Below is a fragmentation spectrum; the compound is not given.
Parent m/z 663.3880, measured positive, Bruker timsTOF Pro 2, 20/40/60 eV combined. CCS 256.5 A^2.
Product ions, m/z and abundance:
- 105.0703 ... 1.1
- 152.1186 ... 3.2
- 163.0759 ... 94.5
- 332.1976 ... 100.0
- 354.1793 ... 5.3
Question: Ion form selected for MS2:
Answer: [2M+H]+
Question: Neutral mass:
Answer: 331.1896
Question: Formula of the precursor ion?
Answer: C36H51N6O6+
Question: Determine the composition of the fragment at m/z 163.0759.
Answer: C10H11O2+
Question: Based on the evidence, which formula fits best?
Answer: C18H25N3O3
Question: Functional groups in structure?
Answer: amide, methoxy, urea, benzene ring, piperidine
Question: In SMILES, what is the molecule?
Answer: C1CC(N2CCNC2=O)CCN1C(=O)c1cc(C)c(OC)c(C)c1
